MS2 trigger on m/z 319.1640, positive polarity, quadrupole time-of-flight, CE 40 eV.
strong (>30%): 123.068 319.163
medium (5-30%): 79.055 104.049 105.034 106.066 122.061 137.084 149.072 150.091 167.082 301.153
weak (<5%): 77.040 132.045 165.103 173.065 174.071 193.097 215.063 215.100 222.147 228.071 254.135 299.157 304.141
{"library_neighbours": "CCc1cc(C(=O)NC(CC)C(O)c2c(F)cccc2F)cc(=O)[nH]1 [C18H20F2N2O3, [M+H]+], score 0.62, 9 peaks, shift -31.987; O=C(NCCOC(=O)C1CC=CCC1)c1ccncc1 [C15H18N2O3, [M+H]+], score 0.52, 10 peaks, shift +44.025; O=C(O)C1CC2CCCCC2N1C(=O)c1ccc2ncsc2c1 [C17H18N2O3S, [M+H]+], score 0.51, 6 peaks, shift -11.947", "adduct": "[M+H]+", "formula": "C15H21F3N2O2", "fragments": "301.153 C15H20F3N2O+; 167.082 C8H11N2O2+; 123.068 C7H9NO+; 105.034 C7H5O+; 104.049 C7H6N+", "name": "6-ethyl-2-oxo-N-(1,1,1-trifluoro-4,4-dimethylpentan-2-yl)-1,2-dihydropyridine-4-carboxamide", "smiles": "CCc1cc(C(=O)NC(CC(C)(C)C)C(F)(F)F)cc(=O)[nH]1"}
